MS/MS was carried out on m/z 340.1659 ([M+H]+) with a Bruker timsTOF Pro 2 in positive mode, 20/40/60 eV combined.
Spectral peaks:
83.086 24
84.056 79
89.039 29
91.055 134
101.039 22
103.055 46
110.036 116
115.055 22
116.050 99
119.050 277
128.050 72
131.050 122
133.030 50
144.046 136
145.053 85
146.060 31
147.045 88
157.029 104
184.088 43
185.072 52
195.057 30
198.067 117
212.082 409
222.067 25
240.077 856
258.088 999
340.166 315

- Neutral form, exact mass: 339.1583
- What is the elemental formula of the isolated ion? C19H22N3O3+
- Peak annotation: 258.088 C13H12N3O3+, 240.077 C13H10N3O2+, 212.082 C12H10N3O+, 198.067 C11H8N3O+, 144.046 C9H6NO+, 131.050 C9H7O+, 119.050 C8H7O+, 91.055 C7H7+
- Fragment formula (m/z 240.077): C13H10N3O2+
- Loss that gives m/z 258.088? C6H10
- Indicative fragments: 91.055 = benzyl/tropylium
- What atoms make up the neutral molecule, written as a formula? C19H21N3O3
- RDB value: 11
- Substructure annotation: lactone; amide; benzene ring; pyrazole
- SMILES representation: O=C1OC(C(=O)Nc2ccnn2C2CCCCC2)Cc2ccccc21
